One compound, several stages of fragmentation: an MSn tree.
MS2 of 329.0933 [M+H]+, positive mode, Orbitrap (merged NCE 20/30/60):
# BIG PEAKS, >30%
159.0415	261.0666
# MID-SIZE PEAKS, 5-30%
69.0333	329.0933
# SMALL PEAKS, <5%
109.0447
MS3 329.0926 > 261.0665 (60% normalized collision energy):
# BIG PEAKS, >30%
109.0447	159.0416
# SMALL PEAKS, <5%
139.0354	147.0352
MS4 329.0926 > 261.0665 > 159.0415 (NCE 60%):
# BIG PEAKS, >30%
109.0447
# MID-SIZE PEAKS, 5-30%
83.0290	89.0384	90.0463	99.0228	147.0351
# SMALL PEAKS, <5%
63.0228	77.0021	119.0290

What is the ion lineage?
C15H16F3N2OS+ -(C4H4O)-> C11H12F3N2S+ -(C3H6N2S)-> C8H6F3+
FORMULA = C15H15F3N2OS
SMILES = O=C(C1CC1)N1CCN=C1SCc1ccc(C(F)(F)F)cc1
NAME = GNF-Pf-2365
